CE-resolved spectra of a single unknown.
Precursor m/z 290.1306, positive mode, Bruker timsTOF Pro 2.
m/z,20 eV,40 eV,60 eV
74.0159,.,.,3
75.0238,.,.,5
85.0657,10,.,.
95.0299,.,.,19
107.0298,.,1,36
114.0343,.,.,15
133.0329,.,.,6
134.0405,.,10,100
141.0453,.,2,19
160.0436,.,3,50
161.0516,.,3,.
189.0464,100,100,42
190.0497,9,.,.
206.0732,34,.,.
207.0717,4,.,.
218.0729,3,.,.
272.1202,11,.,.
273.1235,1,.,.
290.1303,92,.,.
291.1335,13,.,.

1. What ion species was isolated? [M+H]+
2. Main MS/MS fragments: 272.1202 C15H15FN3O+, 206.0732 C10H9FN3O+, 189.0464 C10H6FN2O+, 160.0436 C9H5FN2+, 95.0299 C6H4F+, 85.0657 C5H9O+
3. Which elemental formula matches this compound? C15H16FN3O2
4. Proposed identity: 1-(4-fluorophenyl)-N-[(oxolan-2-yl)methyl]-1H-pyrazole-3-carboxamide
5. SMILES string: C1CCOC1CNC(=O)c1ccn(-c2ccc(F)cc2)n1
